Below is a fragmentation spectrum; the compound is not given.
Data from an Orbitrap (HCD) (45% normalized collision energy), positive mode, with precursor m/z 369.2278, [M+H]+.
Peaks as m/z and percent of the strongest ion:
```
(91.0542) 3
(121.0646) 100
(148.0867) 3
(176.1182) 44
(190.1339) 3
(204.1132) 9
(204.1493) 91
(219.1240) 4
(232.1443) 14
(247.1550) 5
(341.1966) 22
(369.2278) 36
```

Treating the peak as [M+H]+ leaves a neutral of 369.2278 - 1.0073 = 368.2205 Da.
Note: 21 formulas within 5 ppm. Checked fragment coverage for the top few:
C16H29ClN8 +0.4 ppm, 66%
C21H28N4O2 -1.9 ppm, 100%
C14H25FN10O +2.3 ppm, 93%
C14H28N10S -3.8 ppm, 56%
C19H27F3N4 +4.7 ppm, 48%
We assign C21H28N4O2, which fits the MS/MS peaks best (-1.9 ppm; RDBE = 10).
Sub-formulas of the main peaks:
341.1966 C19H25N4O2+, loss of ethylene (C2H4)
247.1550 C13H19N4O+, loss of C8H10O
232.1443 C13H18N3O+, loss of C8H11NO
219.1240 C11H15N4O+, loss of C10H14O
204.1493 C12H18N3+, loss of C9H11NO2
204.1132 C11H14N3O+, loss of C10H15NO
176.1182 C10H14N3+, loss of C11H15NO2
148.0867 C8H10N3+, loss of C13H19NO2
121.0646 C8H9O+, loss of C13H20N4O
Compound: 2-(DIETHYLAMINO)-N-[(3-METHOXYPHENYL)METHYL]-5,6,7,8-TETRAHYDROQUINAZOLINE-6-CARBOXAMIDE. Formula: C21H28N4O2. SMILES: N(CC)(CC)c1ncc2c(n1)CCC(C(=O)NCc1cccc(OC)c1)C2.
